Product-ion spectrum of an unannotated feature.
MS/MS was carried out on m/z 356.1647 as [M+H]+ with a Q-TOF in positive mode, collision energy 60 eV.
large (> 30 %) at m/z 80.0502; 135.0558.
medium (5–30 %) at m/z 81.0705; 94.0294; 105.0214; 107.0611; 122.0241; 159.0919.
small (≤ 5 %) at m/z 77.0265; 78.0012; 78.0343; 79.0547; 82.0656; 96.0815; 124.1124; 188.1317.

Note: [M+H]+ assumed; M = 356.1647 - 1.0073 = 355.1574 Da.
Mass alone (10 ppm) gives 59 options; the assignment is C16H25N3O4S, error +2.4 ppm, RDBE 6.
Candidate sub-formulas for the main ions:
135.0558 C7H7N2O+, loss of C9H19NO3S
107.0611 C6H7N2+, loss of C10H19NO4S
105.0214 C6H3NO+, loss of C10H23N2O3S
81.0705 C6H9+, loss of C10H17N3O4S
80.0502 C5H6N+, loss of C11H20N2O4S
79.0547 C6H7+, loss of C10H19N3O4S
77.0265 C5H3N+, loss of C11H23N2O4S
Solution: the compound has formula C16H25N3O4S and SMILES CCCC1(COC)CCCN1C(=O)c1ccc(S(=O)(=O)NC)nc1.
